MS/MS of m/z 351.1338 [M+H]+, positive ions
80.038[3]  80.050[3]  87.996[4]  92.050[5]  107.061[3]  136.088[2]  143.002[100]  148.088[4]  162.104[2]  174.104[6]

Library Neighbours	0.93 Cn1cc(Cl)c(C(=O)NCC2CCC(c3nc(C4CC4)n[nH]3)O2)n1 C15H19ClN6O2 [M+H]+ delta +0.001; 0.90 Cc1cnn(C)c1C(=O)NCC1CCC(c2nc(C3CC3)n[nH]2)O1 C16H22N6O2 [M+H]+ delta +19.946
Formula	C15H19ClN6O2
Rdbe	9
Smiles	Cn1ncc(Cl)c1C(=O)NCC1CCC(c2nc(C3CC3)n[nH]2)O1
Instrument	Bruker timsTOF Pro 2
Collision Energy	60 eV
Ccs	179.7
